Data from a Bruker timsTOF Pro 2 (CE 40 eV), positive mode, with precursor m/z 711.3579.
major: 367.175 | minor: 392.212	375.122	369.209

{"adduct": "[2M+Na]+", "neutral_mass": "344.1848", "formula": "C18H24N4O3"}
